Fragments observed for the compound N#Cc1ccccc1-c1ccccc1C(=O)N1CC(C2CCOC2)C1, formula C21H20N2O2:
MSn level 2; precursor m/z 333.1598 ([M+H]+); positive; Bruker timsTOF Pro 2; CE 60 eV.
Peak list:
[150.047,3] C12H6+
[151.055,100] C12H7+
[176.050,4] C13H6N+
[177.058,35] C13H7N+
[178.066,69] C13H8N+
[206.060,6] C14H8NO+
Collision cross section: 176.1
